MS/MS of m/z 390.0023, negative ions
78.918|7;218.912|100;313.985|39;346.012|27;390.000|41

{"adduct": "[M-H]-", "formula": "C14H18BrNO5S", "neutral_losses": "CO2 (carbon dioxide) to 346.012", "smiles": "COC1CCN(S(=O)(=O)c2ccc(C(=O)O)cc2Br)CC1C", "instrument": "Bruker timsTOF Pro 2", "collision_energy": "20 eV", "ccs": "194.7"}
